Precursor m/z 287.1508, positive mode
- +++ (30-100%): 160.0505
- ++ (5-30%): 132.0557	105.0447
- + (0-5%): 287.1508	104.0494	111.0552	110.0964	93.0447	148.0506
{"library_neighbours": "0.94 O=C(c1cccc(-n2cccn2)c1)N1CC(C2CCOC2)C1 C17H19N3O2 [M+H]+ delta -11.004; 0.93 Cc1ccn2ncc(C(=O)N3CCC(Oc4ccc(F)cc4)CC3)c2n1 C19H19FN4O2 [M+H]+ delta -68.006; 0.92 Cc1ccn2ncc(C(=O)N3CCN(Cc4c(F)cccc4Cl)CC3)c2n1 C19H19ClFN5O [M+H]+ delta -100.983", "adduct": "[M+H]+", "formula": "C15H18N4O2", "fragments": "160.0505 C8H6N3O+, 132.0557 C7H6N3+, 104.0494 C7H6N+", "smiles": "C1OC(C)(C)C2(NC(=O)c3cnn4ccc(N)cc34)CC12", "instrument": "Orbitrap ID-X", "collision_energy": "merged NCE 20/30/60"}
